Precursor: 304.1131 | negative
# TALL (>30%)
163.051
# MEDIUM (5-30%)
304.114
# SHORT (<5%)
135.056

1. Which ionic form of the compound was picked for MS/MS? [M-H]-
2. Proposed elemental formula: C15H19N3O2S
3. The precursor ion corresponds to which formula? C15H18N3O2S-
4. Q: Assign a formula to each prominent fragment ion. 163.051 C8H7N2O2-
5. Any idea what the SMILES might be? CCN(Cc1cccs1)C(=O)Cc1c(C)nc(C)[nH]c1=O
6. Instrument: Bruker timsTOF Pro 2
7. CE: 20 eV
8. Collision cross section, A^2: 170.5
